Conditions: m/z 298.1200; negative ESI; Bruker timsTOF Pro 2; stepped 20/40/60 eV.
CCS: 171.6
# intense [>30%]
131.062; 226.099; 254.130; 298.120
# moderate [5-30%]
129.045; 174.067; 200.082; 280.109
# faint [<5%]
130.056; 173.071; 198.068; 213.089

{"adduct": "[M-H]-", "candidate_formulas": "C16H17N3O3 (+1.0 ppm), C9H22FN5OS2 (+7.7 ppm), C12H23ClFNO4 (-9.0 ppm); 32 CHNOPSFCl formulas within 10 ppm", "formula": "C16H17N3O3", "fragments": "254.130 C15H16N3O-; 226.099 C13H12N3O-; 131.062 C8H7N2-", "smiles": "Cc1cn2cc(C(=O)NC3CC3C3CC3C(=O)O)ccc2n1"}
